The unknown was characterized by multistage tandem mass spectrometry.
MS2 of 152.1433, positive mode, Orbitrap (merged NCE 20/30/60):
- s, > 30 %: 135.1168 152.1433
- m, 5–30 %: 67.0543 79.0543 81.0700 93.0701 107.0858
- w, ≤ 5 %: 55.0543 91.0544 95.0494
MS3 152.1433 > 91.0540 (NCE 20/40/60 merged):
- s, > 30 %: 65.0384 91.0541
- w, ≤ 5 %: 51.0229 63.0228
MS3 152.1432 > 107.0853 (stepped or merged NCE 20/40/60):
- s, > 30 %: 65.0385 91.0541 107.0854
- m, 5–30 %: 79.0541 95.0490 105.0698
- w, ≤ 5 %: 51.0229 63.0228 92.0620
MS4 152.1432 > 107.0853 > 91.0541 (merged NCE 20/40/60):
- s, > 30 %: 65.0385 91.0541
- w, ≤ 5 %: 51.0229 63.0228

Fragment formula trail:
C10H18N+ -(C3H11N)-> C7H7+
C10H18N+ -(C2H7N)-> C8H11+ -(CH4)-> C7H7+
Adduct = [M+H]+
Formula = C10H17N
Smiles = NC12CC3CC(CC(C3)C1)C2
Name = amantadine
